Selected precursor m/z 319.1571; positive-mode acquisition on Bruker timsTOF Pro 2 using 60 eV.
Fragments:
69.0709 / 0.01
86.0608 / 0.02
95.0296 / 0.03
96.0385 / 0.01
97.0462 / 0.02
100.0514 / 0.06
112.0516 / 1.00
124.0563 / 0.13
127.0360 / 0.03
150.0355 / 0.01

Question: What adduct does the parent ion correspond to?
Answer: [M+H]+
Question: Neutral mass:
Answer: 318.1492
Question: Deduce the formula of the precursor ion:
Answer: C16H20FN4O2+
Question: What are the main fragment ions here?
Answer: 124.0563 C7H7FN+, 100.0514 C3H6N3O+
Question: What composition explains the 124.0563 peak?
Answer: C7H7FN+
Question: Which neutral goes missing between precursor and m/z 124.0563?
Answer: C9H13N3O2
Question: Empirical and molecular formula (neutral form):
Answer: C16H19FN4O2
Question: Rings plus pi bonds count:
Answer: 9
Question: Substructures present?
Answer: amide; benzene ring; aryl fluoride
Question: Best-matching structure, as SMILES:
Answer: Cn1cnn(CC(=O)N(c2ccc(F)cc2)C2CCCC2)c1=O
